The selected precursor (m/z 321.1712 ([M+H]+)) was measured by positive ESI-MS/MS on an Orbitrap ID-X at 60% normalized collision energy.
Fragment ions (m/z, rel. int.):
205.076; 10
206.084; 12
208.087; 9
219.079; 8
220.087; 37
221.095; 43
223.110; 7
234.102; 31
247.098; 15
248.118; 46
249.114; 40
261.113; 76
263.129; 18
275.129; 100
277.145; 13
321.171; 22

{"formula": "C19H20N4O", "groups": "aniline nitrogen, benzene ring, pyridine, morpholine", "smiles": "CNc1ccc(-c2nc(N3CCOCC3)cc3ccccc23)cn1"}
